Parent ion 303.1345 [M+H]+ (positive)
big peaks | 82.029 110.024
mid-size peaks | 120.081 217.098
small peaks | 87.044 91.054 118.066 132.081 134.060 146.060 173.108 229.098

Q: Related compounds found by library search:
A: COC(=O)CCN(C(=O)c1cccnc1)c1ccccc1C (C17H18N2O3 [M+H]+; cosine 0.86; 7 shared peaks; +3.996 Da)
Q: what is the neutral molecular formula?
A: C16H18N2O4
Q: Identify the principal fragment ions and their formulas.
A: 217.098 C12H13N2O2+; 110.024 C5H4NO2+; 82.029 C4H4NO+
Q: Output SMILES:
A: COC(=O)CCN(C(=O)c1cc(C)no1)c1ccccc1C
Q: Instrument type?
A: Bruker timsTOF Pro 2
Q: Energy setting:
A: 40 eV
Q: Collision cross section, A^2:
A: 165.8
